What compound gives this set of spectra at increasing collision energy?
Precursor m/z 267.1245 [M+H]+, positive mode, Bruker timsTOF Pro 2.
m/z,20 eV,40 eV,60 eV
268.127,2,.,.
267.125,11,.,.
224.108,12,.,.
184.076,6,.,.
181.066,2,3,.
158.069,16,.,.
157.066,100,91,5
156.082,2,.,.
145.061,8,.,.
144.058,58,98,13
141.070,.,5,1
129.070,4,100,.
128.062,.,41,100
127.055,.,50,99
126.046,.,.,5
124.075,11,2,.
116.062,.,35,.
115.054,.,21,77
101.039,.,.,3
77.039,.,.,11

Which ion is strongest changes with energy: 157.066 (C11H9O+) at the low end, 128.062 (C10H8+) at the high end.
{"fragments": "157.066 C11H9O+; 129.070 C10H9+; 128.062 C10H8+; 127.055 C10H7+; 116.062 C9H8+; 115.054 C9H7+; 77.039 C6H5+", "formula": "C15H14N4O", "smiles": "c1ccc2c(OCc3nnnn3C3CC3)cccc2c1"}
